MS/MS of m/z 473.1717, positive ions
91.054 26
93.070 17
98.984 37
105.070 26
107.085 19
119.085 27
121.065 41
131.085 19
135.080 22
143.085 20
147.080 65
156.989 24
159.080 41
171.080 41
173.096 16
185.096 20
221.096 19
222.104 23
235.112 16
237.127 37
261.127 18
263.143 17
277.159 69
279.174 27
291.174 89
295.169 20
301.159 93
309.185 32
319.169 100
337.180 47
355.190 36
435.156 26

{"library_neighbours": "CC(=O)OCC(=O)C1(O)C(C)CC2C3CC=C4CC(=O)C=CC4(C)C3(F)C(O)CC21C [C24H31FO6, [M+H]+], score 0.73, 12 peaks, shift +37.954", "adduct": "[M+H]+", "neutral_mass": "472.1662", "formula": "C22H30FO8P", "fragments": "337.180 C22H25O3+; 319.169 C22H23O2+; 277.159 C20H21O+; 147.080 C10H11O+; 121.065 C8H9O+", "smiles": "CC1CC2C3CCC4=CC(=O)C=CC4(C)C3(F)C(O)CC2(C)C1(O)C(=O)COP(=O)(O)O", "instrument": "Orbitrap ID-X", "collision_energy": "merged NCE 15/20/60"}
